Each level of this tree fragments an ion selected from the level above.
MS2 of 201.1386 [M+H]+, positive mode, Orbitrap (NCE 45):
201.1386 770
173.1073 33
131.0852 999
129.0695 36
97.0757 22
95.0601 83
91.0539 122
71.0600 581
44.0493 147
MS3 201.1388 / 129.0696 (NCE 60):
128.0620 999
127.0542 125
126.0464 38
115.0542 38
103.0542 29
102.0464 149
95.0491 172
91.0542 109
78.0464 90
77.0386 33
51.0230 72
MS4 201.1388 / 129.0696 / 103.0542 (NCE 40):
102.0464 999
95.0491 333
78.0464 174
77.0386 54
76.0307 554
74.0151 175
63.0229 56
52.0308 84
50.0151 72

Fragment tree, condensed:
C13H17N2+, minus C3H8N2 gives C10H9+, minus C2H2 gives C8H7+
{"formula": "C13H16N2", "name": "Lopac-T-4264", "smiles": "c12ccccc1CCCC2C1=NCCN1"}
